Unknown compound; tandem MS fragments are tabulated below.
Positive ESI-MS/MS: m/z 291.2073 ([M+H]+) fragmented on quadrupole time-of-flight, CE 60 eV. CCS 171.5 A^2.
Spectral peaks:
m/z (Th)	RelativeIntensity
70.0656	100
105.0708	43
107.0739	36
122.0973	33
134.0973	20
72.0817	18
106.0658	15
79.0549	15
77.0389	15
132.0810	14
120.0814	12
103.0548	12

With [M+H]+ as the ion type, we get M = 291.2073 - 1.0073 = 290.2000.
8 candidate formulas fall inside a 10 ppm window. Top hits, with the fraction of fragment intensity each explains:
C10H26N8S -0.3 ppm, 61%
C17H26N2O2 +2.1 ppm, 100%
C12H27ClN6 +5.0 ppm, 35%
C10H23FN8O +7.4 ppm, 61%
The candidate C17H26N2O2 wins on explained fragment intensity; error +2.1 ppm, RDBE 6.
Breaking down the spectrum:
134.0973 C9H12N+, loss of C8H15NO2
122.0973 C8H12N+, loss of C9H15NO2
107.0739 C7H9N+, loss of C10H18NO2
106.0658 C7H8N+, loss of C10H19NO2
105.0708 C8H9+, loss of C9H18N2O2
72.0817 C4H10N+, loss of C13H17NO2
70.0656 C4H8N+, loss of C13H19NO2
Interpreted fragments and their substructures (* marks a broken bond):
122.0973 *Nc1cc(C)ccc1C
105.0708 *c1cc(C)ccc1C
Our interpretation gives N-(2,5-dimethylphenyl)-2-(2,5,5-trimethylmorpholin-4-yl)acetamide (C17H26N2O2): Cc1ccc(C)c(NC(=O)CN2CC(C)OCC2(C)C)c1
